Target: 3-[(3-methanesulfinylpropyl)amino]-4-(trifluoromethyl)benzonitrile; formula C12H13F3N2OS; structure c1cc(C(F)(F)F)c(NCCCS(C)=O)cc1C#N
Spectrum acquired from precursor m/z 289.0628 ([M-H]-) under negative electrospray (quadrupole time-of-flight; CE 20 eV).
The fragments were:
strong (>30%): 225.065 [C11H8F3N2-] 289.063 [C12H12F3N2OS-]
medium (5-30%): 172.045 198.041 274.040 [C11H9F3N2OS-]
weak (<5%): 159.034 185.035 206.067 [C11H12NOS-] 214.022 222.043
CCS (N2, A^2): 170.9
